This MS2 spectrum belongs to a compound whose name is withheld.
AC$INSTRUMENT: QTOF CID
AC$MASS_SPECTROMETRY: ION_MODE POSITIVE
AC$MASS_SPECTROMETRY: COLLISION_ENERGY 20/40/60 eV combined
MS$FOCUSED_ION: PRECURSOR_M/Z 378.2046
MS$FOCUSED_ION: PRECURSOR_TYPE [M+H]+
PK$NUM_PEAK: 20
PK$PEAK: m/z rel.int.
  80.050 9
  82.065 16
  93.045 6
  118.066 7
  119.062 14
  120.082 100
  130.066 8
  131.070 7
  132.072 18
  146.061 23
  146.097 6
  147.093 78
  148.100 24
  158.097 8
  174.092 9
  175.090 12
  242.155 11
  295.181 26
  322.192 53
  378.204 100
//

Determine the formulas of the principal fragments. 148.100 C9H12N2+; 147.093 C9H11N2+; 146.061 C9H8NO+; 120.082 C8H10N+; 82.065 C5H8N+. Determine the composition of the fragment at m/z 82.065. C5H8N+. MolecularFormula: C20H23N7O. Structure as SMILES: Cc1cccc2c1N(C(=O)C1CCN(c3ccc4nnnn4n3)CC1)CCC2.
